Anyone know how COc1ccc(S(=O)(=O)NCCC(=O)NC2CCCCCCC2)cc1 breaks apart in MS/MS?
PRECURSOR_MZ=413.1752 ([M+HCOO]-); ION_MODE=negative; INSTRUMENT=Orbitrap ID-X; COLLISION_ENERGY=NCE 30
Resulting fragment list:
| 质荷比 | 相对强度 |
| :-: | :-: |
| 168.1388 | 6 |
| 186.0223 | 9 |
| 367.1695 | 100 |
